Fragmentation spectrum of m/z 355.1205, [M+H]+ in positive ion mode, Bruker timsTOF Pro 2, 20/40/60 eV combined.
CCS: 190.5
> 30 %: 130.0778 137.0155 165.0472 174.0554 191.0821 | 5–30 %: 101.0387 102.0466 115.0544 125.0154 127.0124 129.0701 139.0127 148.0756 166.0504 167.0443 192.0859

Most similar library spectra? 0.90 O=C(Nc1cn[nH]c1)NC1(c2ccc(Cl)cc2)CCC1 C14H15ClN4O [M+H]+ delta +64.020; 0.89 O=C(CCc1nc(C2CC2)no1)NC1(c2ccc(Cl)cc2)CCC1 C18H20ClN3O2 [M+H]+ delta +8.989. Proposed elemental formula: C20H19ClN2O2. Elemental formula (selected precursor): C20H20ClN2O2+. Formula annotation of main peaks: 191.0821 C10H11N2O2+, 174.0554 C10H8NO2+, 165.0472 C10H10Cl+, 137.0155 C8H6Cl+, 130.0778 C10H10+. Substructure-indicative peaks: 125.0154 = chlorobenzyl. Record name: N-[1-(4-chlorophenyl)cyclobutyl]-2-oxo-1,2,3,4-tetrahydroquinoline-6-carboxamide. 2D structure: O=C1CCc2cc(C(=O)NC3(c4ccc(Cl)cc4)CCC3)ccc2N1.
